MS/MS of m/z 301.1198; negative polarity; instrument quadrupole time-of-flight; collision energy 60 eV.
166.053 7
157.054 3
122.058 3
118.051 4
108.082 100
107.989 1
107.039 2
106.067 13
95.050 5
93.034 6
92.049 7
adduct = [M-H]-
candidate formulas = C9H18N8O2S (-0.9 ppm), C16H18N2O4 (+1.4 ppm), C13H19FN2O5 (-2.4 ppm), C9H15F5N6 (-2.5 ppm); 41 CHNOPSFCl formulas within 10 ppm
formula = C16H18N2O4
precursor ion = C16H17N2O4-
smiles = CC(C)c1[nH]ccc1C(=O)N1CCc2occc2C1C(=O)O
